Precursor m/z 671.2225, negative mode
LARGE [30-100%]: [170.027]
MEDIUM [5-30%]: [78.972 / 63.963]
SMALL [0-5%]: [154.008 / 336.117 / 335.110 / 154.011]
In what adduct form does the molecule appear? [2M-H]-
Formula: C16H20N2O4S
Fragment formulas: 170.027 C7H8NO2S-; 78.972 HNO2S-; 63.963 O2S-
Contained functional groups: amide, sulfonamide, benzene ring, furan
Proposed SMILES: Cc1oc(C)c(C(=O)NCCc2ccc(S(N)(=O)=O)cc2)c1C
MS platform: Bruker timsTOF Pro 2
CE: 60 eV
CCS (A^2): 244.7
